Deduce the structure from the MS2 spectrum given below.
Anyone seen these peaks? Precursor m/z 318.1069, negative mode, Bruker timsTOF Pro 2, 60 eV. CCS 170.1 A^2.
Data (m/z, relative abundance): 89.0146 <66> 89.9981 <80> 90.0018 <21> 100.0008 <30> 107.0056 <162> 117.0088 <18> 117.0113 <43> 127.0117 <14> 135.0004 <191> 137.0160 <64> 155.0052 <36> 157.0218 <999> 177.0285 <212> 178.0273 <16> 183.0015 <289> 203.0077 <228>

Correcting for [M-H]-, the parent compound comes out at 318.1069 + 1.0073 = 319.1142 Da.
Elemental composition C13H16F3N3O3 (-0.6 ppm, RDBE 6), picked from 49 formulas within 10 ppm.
Subformula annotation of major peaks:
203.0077 C7H2F3N2O2-, loss of C6H13NO
183.0015 C7HF2N2O2-, loss of C6H14FNO
177.0285 C6H4F3N2O-, loss of C7H11NO2
157.0218 C6H3F2N2O-, loss of C7H12FNO2
89.9981 C5NO-, loss of C8H15F3N2O2
Bond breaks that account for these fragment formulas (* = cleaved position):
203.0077 *C(=O)Nc1cc(C(F)(F)F)c[nH]c1=O
177.0285 *Nc1cc(C(F)(F)F)c[nH]c1=O
89.9981 *c1c[nH]c(=O)c(*)c1
These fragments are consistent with 1-[(oxan-3-yl)methyl]-3-[2-oxo-5-(trifluoromethyl)-1,2-dihydropyridin-3-yl]urea, C13H16F3N3O3 (O=C(NCC1CCCOC1)Nc1cc(C(F)(F)F)c[nH]c1=O).
